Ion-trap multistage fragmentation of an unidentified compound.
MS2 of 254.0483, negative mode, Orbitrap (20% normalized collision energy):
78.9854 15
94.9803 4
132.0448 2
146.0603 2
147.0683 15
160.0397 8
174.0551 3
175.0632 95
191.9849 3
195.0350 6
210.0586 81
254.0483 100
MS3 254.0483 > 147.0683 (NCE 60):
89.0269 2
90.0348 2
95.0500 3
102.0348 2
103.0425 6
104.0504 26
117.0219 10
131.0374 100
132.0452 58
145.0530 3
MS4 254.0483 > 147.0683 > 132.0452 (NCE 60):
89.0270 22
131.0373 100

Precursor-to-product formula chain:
C11H12NO4S- -(C2H3O3S)-> C9H9NO- -(CH3)-> C8H6NO-
Q: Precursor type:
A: [M-H]-
Q: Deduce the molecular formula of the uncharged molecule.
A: C11H13NO4S
Q: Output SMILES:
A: CC1Cc2cc(C(=O)O)ccc2N1S(C)(=O)=O
